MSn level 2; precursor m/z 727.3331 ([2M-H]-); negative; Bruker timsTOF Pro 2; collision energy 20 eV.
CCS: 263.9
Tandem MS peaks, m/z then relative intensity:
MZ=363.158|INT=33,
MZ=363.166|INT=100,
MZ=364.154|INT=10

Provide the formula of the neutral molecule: C21H21FN4O
Anyone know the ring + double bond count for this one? 13
